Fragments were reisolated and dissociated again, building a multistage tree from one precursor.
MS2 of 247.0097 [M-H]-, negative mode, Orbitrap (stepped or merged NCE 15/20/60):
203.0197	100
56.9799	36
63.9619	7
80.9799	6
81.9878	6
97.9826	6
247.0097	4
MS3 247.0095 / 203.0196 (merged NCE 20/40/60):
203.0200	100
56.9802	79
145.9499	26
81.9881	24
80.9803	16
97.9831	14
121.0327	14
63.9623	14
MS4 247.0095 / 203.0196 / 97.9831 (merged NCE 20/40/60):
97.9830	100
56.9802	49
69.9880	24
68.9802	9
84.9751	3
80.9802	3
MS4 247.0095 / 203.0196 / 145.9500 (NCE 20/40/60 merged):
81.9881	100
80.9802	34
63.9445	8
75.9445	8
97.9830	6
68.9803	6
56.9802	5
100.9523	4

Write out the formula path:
C9H11O4S2-, minus CO2 gives C8H11O2S2-, minus C4H9OS gives C4H2OS-
C9H11O4S2-, minus CO2 gives C8H11O2S2-, minus C4H9 gives C4H2O2S2-
Formula: C9H12O4S2
Smiles: CC(C)(C)S(=O)(=O)c1ccc(C(=O)O)s1
Name: 5-(2-Methyl-propane-2-sulfonyl)-thiophene-2-carboxylic acid
